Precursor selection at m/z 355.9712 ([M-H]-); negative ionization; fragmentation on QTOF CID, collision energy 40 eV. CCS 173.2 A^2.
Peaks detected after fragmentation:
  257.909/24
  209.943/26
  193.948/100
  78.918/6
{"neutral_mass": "356.9783", "diagnostic_ions": "78.918 = bromide", "formula": "C12H12BrN3O3S", "smiles": "O=S(=O)(c1c[nH]c2ncc(Br)cc12)N1CCOC2CC21", "name": "5-({5-bromo-1H-pyrrolo[2,3-b]pyridin-3-yl}sulfonyl)-2-oxa-5-azabicyclo[4.1.0]heptane"}
